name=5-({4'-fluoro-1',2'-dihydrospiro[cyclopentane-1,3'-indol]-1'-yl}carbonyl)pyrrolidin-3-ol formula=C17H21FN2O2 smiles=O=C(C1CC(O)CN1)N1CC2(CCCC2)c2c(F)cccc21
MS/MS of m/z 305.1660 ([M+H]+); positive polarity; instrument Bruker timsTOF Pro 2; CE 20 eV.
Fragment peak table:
68.049:6[C4H6N+] 86.060:100[C4H8NO+] 192.119:10[C12H15FN+] 305.166:66[C17H22FN2O2+]
